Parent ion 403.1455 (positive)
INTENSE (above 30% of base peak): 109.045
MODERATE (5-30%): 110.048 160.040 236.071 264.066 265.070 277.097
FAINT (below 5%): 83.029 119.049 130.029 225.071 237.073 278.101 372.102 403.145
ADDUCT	[M+H]+
NEUTRAL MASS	402.1380
FORMULA	C24H19FN2O3
SMILES	CN(Cc1ccccc1F)C(=O)c1cccc(CN2C(=O)c3ccccc3C2=O)c1
INSTRUMENT	Bruker timsTOF Pro 2
COLLISION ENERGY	40 eV
CCS	194.7
